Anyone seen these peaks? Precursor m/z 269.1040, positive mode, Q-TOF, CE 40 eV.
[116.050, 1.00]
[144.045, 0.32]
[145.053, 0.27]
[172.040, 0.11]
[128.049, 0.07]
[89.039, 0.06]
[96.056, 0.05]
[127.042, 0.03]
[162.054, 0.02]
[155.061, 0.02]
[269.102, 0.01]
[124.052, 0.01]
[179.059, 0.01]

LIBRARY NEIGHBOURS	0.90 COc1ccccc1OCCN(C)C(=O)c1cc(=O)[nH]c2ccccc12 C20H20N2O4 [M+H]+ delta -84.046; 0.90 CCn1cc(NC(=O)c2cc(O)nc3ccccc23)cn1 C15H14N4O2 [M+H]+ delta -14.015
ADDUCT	[M+H]+
FORMULA	C14H12N4O2
FRAGMENTS	172.040 C10H6NO2+; 144.045 C9H6NO+; 128.049 C9H6N+; 116.050 C8H6N+; 96.056 C4H6N3+
GROUPS	amide; benzene ring; pyridine; pyrazole
SMILES	Cn1cc(NC(=O)c2cc(O)nc3ccccc23)cn1
NAME	2-hydroxy-N-(1-methyl-1H-pyrazol-4-yl)quinoline-4-carboxamide
